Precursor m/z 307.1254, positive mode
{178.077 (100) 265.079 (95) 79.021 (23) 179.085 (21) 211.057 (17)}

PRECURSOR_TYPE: [M+H]+
What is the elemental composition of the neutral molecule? C19H18N2S
Give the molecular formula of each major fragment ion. 265.079 C16H13N2S+; 211.057 C14H11S+; 179.085 C14H11+; 178.077 C14H10+
What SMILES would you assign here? c1cc(-c2ccccc2)ccc1C1=CSC2=NCCCCN12
Instrument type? Orbitrap ID-X
Energy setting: NCE 60
